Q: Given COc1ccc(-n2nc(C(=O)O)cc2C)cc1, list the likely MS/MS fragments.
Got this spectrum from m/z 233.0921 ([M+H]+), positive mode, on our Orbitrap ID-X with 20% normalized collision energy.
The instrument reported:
174.079 ; intensité 11 = C10H10N2O+ / 187.087 ; intensité 9 = C11H11N2O+ / 189.102 ; intensité 44 = C11H13N2O+ / 215.081 ; intensité 15 = C12H11N2O2+ / 233.092 ; intensité 100 = C12H13N2O3+
